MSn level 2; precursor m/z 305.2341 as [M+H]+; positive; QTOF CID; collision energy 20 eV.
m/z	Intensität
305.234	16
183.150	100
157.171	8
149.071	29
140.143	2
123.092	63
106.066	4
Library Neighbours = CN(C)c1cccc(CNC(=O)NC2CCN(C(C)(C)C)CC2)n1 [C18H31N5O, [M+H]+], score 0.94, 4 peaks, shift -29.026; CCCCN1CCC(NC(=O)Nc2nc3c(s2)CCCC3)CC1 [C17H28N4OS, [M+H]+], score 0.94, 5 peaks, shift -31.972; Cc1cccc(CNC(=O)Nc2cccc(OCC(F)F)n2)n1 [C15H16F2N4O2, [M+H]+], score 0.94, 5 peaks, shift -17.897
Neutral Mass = 304.2263
Formula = C17H28N4O
Fragments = 183.150 C10H19N2O+, 157.171 C9H21N2+, 149.071 C8H9N2O+, 123.092 C7H11N2+, 106.066 C7H8N+
Smiles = Cc1cccnc1CNC(=O)NC1CC(C)(C)NC(C)(C)C1
Name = 3-[(3-methylpyridin-2-yl)methyl]-1-(2,2,6,6-tetramethylpiperidin-4-yl)urea
